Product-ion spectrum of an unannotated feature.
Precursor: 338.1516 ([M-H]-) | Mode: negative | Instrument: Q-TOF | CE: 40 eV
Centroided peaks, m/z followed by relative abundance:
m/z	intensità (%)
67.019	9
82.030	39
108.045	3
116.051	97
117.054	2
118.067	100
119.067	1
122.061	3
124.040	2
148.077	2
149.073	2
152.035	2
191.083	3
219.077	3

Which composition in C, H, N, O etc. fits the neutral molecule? C19H21N3O3
Present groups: amide, benzene ring
Best-matching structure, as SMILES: C1(c2noc(C)c2C(=O)NC(C)C(=O)N2CCc3ccccc32)CC1
Name: 3-cyclopropyl-N-[1-(2,3-dihydro-1H-indol-1-yl)-1-oxopropan-2-yl]-5-methyl-1,2-oxazole-4-carboxamide
